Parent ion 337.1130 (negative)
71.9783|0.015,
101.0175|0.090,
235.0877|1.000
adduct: [M-H]-
neutral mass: 338.1201
formula: C18H18N4OS
precursor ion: C18H17N4OS-
smiles: CCNC(=S)Nn1c(-c2ccc(C)cc2)nc2ccccc2c1=O
instrument: Orbitrap ID-X
collision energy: NCE 20
